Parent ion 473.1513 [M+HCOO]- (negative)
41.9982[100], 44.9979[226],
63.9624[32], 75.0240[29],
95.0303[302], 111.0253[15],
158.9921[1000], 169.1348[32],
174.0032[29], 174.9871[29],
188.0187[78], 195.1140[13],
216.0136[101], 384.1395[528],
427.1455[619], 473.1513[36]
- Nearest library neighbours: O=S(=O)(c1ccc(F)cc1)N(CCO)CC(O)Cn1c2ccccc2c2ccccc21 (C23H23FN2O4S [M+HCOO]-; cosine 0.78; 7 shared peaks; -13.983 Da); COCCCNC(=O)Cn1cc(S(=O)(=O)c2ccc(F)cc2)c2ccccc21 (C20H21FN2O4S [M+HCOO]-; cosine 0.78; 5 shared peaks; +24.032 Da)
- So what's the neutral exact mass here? 428.1530
- Composition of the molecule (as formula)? C18H25FN4O5S
- Formula, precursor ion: C19H26FN4O7S-
- What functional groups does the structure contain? amide; alcohol; sulfonamide; urea; benzene ring; piperidine; pyrrolidine
- Can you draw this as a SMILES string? NC(=O)N1CCCC(CNC(=O)C2CC(O)CN2S(=O)(=O)c2ccc(F)cc2)C1
- Instrument: Orbitrap ID-X, MSn scans merged into one pseudo-MS2
- Which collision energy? stepped or merged NCE 15/20/40/60
